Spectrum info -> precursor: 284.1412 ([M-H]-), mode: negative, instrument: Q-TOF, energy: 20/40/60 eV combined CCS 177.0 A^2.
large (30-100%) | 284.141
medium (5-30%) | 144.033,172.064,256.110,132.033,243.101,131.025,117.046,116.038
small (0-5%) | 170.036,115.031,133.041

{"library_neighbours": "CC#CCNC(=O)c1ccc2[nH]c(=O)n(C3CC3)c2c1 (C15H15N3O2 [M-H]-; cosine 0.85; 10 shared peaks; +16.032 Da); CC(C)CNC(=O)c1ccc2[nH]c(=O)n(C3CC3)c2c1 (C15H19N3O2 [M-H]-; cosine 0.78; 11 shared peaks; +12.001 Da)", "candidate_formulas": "C8H21ClFN7O (+1.6 ppm), C16H19N3O2 (+2.6 ppm), C11H19F4N3O (+7.2 ppm), C13H23N3O2S (-9.2 ppm); 20 CHNOPSFCl formulas within 10 ppm", "formula": "C16H19N3O2", "fragments": "256.110 C14H14N3O2-, 172.064 C10H8N2O-, 144.033 C8H4N2O-", "neutral_losses": "C2H4 (ethylene) to 256.110", "smiles": "C=C(CC)CNC(=O)c1ccc2[nH]c(=O)n(C3CC3)c2c1"}
